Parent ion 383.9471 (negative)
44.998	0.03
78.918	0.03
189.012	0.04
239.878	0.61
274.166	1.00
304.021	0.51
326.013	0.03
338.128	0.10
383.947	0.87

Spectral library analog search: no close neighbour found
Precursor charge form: [M-H]-
Neutral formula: C13H12BrN3O2S2
Which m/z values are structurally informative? 78.918 = bromide
Chemical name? 5-BROMO-N-(2-{1H-PYRROLO[2,3-B]PYRIDIN-3-YL}ETHYL)THIOPHENE-2-SULFONAMIDE
Structure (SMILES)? O=S(=O)(NCCc1c[nH]c2ncccc12)c1ccc(Br)s1
Which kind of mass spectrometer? Orbitrap ID-X
Collision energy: NCE 20%
